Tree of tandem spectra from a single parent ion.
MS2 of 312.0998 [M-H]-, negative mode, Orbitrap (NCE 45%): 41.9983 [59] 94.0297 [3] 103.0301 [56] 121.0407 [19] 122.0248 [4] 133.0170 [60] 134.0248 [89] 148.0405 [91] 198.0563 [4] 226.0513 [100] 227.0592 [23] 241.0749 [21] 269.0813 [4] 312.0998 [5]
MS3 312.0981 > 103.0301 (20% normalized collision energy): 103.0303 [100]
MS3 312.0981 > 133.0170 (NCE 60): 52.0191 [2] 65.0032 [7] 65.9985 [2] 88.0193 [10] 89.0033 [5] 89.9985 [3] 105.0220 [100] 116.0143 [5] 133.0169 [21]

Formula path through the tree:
C16H14N3O4- -(C10H11NO4)-> C6H3N2-
formula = C16H15N3O4
smiles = COc1cc(C=NNC(=O)c2ccncc2)ccc1OC(C)=O
